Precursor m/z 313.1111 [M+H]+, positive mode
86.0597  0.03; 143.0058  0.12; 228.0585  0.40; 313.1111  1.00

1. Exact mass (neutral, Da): 312.1041
2. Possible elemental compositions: C15H18ClFN2O2 (-0.8 ppm), C8H18ClFN8S (-3.0 ppm), C12H19ClF2N2O3 (-4.5 ppm); 24 CHNOPSFCl formulas within 5 ppm
3. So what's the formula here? C15H18ClFN2O2
4. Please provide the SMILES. O=C(NC1CC1)C1CN(Cc2c(F)cccc2Cl)CCO1
5. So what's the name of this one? 4-[(2-chloro-6-fluorophenyl)methyl]-N-cyclopropylmorpholine-2-carboxamide
6. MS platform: Orbitrap ID-X
7. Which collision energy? 20% (normalized)
